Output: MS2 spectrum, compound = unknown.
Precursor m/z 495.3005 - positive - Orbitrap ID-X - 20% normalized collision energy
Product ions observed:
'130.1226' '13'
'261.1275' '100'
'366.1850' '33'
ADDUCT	[M]+
FORMULA	C33H39N2O2+
SMILES	Cc1ccc(-c2ccc3c(c2)C=C(C(=O)Nc2ccc(C[N+](C)(C)C4CCOCC4)cc2)CCC3)cc1
